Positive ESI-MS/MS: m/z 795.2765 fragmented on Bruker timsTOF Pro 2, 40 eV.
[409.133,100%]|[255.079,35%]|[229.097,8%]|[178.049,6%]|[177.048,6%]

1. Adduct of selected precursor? [2M+Na]+
2. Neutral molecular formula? C16H26N4O3S2
3. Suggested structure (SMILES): CCCS(=O)(=O)N1CCC(NC(=O)Nc2nc3c(s2)CCCC3)CC1
